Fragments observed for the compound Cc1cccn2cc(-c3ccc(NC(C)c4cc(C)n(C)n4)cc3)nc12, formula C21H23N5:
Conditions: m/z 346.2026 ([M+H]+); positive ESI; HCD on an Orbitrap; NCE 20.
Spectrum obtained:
346.202: 100 "C21H24N5+"
224.119: 39 "C14H14N3+"
123.092: 19 "C7H11N2+"
126.091: 16
163.086: 3
